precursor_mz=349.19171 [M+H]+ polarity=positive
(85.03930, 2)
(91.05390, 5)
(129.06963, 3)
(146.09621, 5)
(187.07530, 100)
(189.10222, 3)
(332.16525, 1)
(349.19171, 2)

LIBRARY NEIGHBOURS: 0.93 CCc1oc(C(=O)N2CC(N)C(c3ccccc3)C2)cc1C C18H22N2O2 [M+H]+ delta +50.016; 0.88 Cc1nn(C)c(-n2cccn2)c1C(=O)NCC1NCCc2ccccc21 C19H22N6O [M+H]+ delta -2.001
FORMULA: C22H24N2O2
FRAGMENTS: 189.10222 C11H13N2O+; 187.07530 C12H11O2+; 146.09621 C10H12N+; 91.05390 C7H7+
DIAGNOSTIC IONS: 91.05390 = benzyl/tropylium
NAME: (3S,4R)-4-phenyl-1-(3,4,7-trimethyl-1-benzofuran-2-carbonyl)pyrrolidin-3-amine
SMILES: Cc1ccc(C)c2c(C)c(C(=O)N3CC(N)C(c4ccccc4)C3)oc12
INSTRUMENT: Orbitrap ID-X
COLLISION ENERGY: NCE 30
